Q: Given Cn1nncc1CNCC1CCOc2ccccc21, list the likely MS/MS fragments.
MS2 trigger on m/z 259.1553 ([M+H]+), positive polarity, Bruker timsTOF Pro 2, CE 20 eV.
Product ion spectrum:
strong (>30%): 259.1563 [C14H19N4O+] 84.0567 [C3H6N3+] 147.0812 [C10H11O+] 176.1080 [C11H14NO+]
medium (5-30%): 145.0655 [C10H9O+] 231.1502
weak (<5%): 91.0550 [C7H7+] 133.0658 [C9H9O+]
